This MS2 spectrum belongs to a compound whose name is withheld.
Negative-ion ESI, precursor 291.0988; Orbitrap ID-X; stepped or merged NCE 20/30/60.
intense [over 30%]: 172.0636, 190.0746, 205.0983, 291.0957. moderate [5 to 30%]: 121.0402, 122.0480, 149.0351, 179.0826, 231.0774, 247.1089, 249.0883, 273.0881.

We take [M-H]-, so the intact neutral weighs 291.0988 + 1.0073 = 292.1061 Da.
Exam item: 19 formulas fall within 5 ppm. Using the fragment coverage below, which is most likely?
C14H16N2O5 +0.5 ppm, 100%
C10H20F3O4P +3.2 ppm, 84%
C9H17ClN6O3 +3.5 ppm, 72%
C8H17N6O4P +4.1 ppm, 72%
C7H19ClF2N6S +4.2 ppm, 78%
The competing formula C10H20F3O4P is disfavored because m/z 179.0826, explained by C14H16N2O5 as C9H11N2O2-, is not a subformula ion of it.
The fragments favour C14H16N2O5 (+0.5 ppm; RDBE 8).
Assign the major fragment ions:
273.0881 C14H13N2O4-, loss of water (H2O)
249.0883 C12H13N2O4-, loss of ketene (C2H2O)
247.1089 C13H15N2O3-, loss of carbon dioxide (CO2)
231.0774 C12H11N2O3-, loss of C2H4O2
205.0983 C11H13N2O2-, loss of C3H2O3
190.0746 C10H10N2O2-, loss of C4H5O3
179.0826 C9H11N2O2-, loss of C5H4O3
172.0636 C10H8N2O-, loss of C4H7O4
Confirmed: COc1ccc(NC(C)=O)c(NC(=O)C2CC2C(=O)O)c1 (C14H16N2O5).
